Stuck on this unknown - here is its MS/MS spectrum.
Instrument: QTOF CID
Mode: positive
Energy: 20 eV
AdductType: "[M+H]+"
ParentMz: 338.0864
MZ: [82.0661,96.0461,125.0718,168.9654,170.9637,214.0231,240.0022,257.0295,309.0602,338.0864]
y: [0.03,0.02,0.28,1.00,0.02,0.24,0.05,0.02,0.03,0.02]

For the [M+H]+ case the neutral comes to 338.0864 - 1.0073 = 337.0791 Da.
Allowing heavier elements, C15H20BrN3O fits at +0.4 ppm (RDBE 7).
Candidate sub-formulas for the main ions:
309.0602 C14H18BrN2O+, loss of CH3N
240.0022 C10H11BrNO+, loss of C5H10N2
214.0231 C9H13BrN+, loss of C6H8N2O
168.9654 C7H6Br+, loss of C8H15N3O
125.0718 C6H9N2O+, loss of C9H12BrN
The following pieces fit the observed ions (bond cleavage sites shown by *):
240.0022 *C(=O)N(CC)Cc1ccccc1Br
214.0231 *N(CC)Cc1ccccc1Br
168.9654 *Cc1ccccc1Br
125.0718 *C(=O)NC1C2CNCC21
The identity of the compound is CCN(Cc1ccccc1Br)C(=O)NC1C2CNCC21, formula C15H20BrN3O.
